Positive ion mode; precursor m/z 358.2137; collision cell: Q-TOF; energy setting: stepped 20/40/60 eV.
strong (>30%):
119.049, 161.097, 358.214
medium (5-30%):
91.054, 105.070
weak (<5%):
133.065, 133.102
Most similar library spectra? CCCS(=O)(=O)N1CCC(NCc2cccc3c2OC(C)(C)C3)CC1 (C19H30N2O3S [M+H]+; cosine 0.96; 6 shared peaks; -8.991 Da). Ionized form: [M+H]+. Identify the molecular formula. C20H27N3O3. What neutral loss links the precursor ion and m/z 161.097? C9H15N3O2. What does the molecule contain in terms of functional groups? alcohol, tertiary amine, benzene ring, piperidine. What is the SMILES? Cc1noc(CC2(O)CCCN(Cc3cccc4c3OC(C)(C)C4)C2)n1.
